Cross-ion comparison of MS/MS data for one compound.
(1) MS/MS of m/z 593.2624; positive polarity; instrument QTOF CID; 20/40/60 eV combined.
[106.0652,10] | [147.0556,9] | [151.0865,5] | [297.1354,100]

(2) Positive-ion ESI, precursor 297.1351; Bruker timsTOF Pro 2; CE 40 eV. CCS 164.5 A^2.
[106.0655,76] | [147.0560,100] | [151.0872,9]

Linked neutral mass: 296.1276 from 593.2624 as [2M+H]+; 296.1278 from 297.1351 as [M+H]+
Question: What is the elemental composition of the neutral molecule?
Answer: C16H16N4O2
Question: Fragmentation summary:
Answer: from the [2M+H]+ precursor, 297.1354 C16H17N4O2+; 151.0865 C8H11N2O+; 147.0556 C8H7N2O+; 106.0652 C7H8N+
Question: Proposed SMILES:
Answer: O=C(CCc1ccncc1)NCc1ccc2[nH]c(=O)[nH]c2c1
